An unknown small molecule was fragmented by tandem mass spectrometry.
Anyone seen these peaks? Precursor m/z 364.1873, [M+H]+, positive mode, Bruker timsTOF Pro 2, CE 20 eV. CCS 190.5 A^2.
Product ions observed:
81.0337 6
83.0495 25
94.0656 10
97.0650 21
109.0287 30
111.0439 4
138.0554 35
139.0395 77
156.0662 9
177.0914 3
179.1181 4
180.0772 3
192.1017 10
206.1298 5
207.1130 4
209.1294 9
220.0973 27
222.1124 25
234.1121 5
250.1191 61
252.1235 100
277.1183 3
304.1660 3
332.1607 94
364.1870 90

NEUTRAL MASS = 363.1794
PRECURSOR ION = C18H26N3O5+
FRAGMENTS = 332.1607 C17H22N3O4+, 252.1235 C13H18NO4+, 139.0395 C7H7O3+
NEUTRAL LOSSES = CH4O (methanol) to 332.1607
FORMULA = C18H25N3O5
RDBE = 8
GROUPS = amide, methoxy, furan
NAME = 5-(methoxymethyl)-N-[(oxan-4-yl)[3-(propan-2-yl)-1,2,4-oxadiazol-5-yl]methyl]furan-2-carboxamide
SMILES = COCc1ccc(C(=O)NC(c2nc(C(C)C)no2)C2CCOCC2)o1
